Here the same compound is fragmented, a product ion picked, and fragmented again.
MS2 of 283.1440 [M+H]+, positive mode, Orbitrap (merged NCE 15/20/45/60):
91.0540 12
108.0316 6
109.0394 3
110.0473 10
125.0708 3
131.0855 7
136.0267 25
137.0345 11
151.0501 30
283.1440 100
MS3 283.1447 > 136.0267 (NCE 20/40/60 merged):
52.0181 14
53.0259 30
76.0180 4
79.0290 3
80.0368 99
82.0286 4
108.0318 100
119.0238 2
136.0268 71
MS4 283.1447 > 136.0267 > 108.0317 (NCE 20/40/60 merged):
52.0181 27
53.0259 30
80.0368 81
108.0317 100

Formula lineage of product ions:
C17H19N2O2+ -(C11H15)-> C6H4N2O2+ -(CO)-> C5H4N2O+
1. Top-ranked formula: C17H18N2O2
2. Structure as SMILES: COc1ccc(NC(=O)C(c2ccccc2)C2CC2)cn1
